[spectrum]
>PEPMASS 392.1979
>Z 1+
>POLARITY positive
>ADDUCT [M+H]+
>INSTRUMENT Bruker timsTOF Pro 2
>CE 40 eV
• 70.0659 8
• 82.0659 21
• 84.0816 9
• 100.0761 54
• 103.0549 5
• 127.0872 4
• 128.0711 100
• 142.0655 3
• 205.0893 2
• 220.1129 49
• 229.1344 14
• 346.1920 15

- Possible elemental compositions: C23H25N3O3 (+2.6 ppm), C17H26N7O2P (+5.3 ppm), C10H30ClN9O3S (+6.5 ppm), C11H22F5N9O (+9.9 ppm); 78 CHNOPSFCl formulas within 10 ppm
- Proposed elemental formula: C23H25N3O3
- Label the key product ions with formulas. 346.1920 C22H24N3O+; 220.1129 C16H14N+; 128.0711 C6H10NO2+; 100.0761 C5H10NO+; 82.0659 C5H8N+
- Substructures: carboxylic acid, amide, tertiary amine, benzene ring, indole, pyrrolidine
- Structure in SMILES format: O=C(CN1CCCC1C(=O)O)NCC(c1ccccc1)c1c[nH]c2ccccc12
